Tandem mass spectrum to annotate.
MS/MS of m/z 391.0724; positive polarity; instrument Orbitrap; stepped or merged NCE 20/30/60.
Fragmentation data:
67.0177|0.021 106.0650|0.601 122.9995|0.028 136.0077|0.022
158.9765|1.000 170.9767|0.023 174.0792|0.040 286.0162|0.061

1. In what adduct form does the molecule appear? [M+H]+
2. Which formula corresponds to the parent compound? C18H16Cl2N4O2
3. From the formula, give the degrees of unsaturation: 12
4. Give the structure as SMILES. Cc1c(C(=O)Nc2ccc(CO)cc2)nnn1Cc1ccc(Cl)c(Cl)c1
5. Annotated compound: SCD inhibitor 1
